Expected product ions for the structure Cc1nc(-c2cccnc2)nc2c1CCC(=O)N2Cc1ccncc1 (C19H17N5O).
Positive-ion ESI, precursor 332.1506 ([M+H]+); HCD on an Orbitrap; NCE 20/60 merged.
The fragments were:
| mz | Relative | annotation |
| :-: | :-: | :-: |
| 332.1504 | 1.00 | C19H18N5O+ |
| 93.0569 | 0.23 | C6H7N+ |
| 92.0490 | 0.16 | C6H6N+ |
| 80.0490 | 0.08 | C5H6N+ |
| 211.0976 | 0.07 | C12H11N4+ |
| 225.1133 | 0.04 | C13H13N4+ |
| 185.0944 | 0.04 | C11H11N3+ |
| 65.0382 | 0.03 |  |
| 226.0972 | 0.03 | C13H12N3O+ |
| 105.0443 | 0.03 | C6H5N2+ |
| 239.0927 | 0.02 | C13H11N4O+ |
| 107.0599 | 0.02 | C6H7N2+ |
